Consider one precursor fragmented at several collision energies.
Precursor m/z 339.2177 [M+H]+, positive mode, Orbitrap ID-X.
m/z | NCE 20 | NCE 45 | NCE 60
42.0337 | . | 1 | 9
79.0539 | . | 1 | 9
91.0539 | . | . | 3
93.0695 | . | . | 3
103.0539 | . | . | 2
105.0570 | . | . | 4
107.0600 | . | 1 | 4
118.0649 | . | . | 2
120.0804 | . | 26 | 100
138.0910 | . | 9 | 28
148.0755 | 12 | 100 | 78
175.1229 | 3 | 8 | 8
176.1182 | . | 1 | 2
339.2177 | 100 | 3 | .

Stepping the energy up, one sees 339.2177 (C20H27N4O+) lose its lead to 120.0804 (C8H10N+).
Question: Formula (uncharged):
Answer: C20H26N4O
Question: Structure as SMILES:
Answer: CN(C)c1cccc(C(=O)NCC2CCN(c3ccccn3)CC2)c1
